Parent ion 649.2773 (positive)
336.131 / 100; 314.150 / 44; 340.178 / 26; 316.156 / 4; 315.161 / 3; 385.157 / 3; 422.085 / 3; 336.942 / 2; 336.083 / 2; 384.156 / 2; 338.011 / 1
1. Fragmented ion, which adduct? [2M+Na]+
2. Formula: C17H19N3O3
3. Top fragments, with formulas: 336.131 C17H19N3NaO3+
4. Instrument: Bruker timsTOF Pro 2
5. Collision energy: 20 eV
6. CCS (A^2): 254.4
